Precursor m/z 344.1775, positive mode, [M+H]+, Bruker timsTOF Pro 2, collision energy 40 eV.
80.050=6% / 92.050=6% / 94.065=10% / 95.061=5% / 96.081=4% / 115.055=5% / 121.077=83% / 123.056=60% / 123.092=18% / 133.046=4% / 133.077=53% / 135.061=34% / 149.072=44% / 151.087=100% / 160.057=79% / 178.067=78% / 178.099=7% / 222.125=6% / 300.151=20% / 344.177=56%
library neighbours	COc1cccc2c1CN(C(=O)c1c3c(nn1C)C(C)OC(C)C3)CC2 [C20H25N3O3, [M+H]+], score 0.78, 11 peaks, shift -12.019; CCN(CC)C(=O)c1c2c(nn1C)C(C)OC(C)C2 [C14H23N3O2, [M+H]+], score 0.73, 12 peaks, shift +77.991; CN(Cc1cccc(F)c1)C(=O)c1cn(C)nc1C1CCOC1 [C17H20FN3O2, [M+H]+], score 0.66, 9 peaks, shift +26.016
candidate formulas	C10H24F2N7O2P (+1.5 ppm), C19H22FN3O2 (+1.8 ppm), C15H31Cl2NO3 (+6.2 ppm), C16H26FN3O2S (-8.0 ppm), C12H27FN3O5P (+8.7 ppm); 44 CHNOPSFCl formulas within 10 ppm
formula	C19H22FN3O2
groups	amide; benzene ring; pyrazole; aryl fluoride
smiles	CC1Cc2c(nn(C)c2C(=O)N2CCc3cccc(F)c3C2)C(C)O1
